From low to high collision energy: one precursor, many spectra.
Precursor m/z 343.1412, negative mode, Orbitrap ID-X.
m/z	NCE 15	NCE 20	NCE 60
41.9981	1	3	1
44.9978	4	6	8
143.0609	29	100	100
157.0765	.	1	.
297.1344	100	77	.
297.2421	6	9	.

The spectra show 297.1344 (C16H17N4O2-) as the strongest signal at low energy, with 143.0609 (C9H7N2-) taking its place at high energy.
Question: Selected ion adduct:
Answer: [M+HCOO]-
Question: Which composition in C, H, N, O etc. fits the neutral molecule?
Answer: C16H18N4O2
Question: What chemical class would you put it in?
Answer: Amino acids, peptides, and analogues
Question: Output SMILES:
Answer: O=C(NCC(=O)N1CCCC1)Nc1ccc2cnccc2c1
